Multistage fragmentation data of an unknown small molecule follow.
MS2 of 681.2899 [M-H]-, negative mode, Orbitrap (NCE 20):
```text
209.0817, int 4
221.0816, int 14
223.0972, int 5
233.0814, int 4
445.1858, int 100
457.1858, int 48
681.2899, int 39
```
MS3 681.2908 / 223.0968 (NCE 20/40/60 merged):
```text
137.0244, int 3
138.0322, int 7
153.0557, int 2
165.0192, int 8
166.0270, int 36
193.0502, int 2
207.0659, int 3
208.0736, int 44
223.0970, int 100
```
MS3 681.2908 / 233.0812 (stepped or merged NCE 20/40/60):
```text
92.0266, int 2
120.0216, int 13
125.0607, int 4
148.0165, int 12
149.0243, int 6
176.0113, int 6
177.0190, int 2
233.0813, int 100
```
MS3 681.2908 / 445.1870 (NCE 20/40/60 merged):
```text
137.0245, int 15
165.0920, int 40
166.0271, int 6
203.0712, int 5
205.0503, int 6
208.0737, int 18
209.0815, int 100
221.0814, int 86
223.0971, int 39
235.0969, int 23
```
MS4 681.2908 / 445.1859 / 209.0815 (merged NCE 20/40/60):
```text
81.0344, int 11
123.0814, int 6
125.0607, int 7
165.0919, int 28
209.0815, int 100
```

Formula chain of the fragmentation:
C37H45O12-, minus C25H30O8 gives C12H15O4-
C37H45O12-, minus C24H32O8 gives C13H13O4-
C37H45O12-, minus C13H16O4 gives C24H29O8-, minus C13H16O4 gives C11H13O4-
1. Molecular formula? C37H46O12
2. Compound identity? Agrimol B
3. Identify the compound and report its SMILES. CCCC(=O)c1c(O)c(Cc2c(O)c(Cc3c(O)c(C)c(OC)c(C(=O)CCC)c3O)c(O)c(C(=O)C(C)CC)c2O)c(O)c(C)c1OC
